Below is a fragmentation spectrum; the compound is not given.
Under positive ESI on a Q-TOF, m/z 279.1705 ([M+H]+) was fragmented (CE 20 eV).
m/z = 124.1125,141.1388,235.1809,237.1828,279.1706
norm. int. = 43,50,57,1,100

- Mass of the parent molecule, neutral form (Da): 278.1630
- Formula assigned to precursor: C15H23N2O3+
- Which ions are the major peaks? 235.1809 C14H23N2O+; 141.1388 C8H17N2+; 124.1125 C8H14N+
- Losses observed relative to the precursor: CO2 (carbon dioxide) to 235.1809
- Assigned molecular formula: C15H22N2O3
- From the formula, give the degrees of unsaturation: 6
- Top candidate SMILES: CC1CN(C2CC2)CC1NC(=O)C1(C(=O)O)CC=CC1
